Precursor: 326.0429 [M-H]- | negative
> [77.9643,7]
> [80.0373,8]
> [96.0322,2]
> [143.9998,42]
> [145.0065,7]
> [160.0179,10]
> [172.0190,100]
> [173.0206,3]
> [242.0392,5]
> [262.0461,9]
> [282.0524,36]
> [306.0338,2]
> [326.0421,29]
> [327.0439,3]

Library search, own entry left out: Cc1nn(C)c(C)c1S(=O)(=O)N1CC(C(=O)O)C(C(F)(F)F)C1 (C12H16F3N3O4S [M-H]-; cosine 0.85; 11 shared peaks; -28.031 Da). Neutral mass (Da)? 327.0501. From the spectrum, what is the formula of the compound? C10H12F3N3O4S. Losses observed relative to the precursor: CO2 (carbon dioxide) to 282.0524. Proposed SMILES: Cc1[nH]ncc1S(=O)(=O)N1CC(C(=O)O)C(C(F)(F)F)C1. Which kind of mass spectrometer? Bruker timsTOF Pro 2. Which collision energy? 20/40/60 eV combined. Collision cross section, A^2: 174.0.
